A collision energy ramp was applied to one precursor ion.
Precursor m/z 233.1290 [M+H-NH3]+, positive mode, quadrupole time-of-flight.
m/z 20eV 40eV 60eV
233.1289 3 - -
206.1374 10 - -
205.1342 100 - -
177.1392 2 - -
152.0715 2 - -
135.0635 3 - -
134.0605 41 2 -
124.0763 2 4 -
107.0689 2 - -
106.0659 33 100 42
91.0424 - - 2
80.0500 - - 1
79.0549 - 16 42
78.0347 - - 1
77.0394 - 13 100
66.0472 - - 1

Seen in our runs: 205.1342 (C12H17N2O+) tops the low-energy scan, 77.0394 (C6H5+) tops the high-energy scan.
Main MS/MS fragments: 205.1342 C12H17N2O+; 134.0605 C8H8NO+; 106.0659 C7H8N+; 77.0394 C6H5+
What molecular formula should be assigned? C13H19N3O2
Name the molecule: 2-[1-(3,5-dimethylpyridin-2-yl)-N-methylformamido]-2-methylpropanamide
Proposed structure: C(N)(=O)C(C)(C)N(C)C(=O)c1ncc(C)cc1C
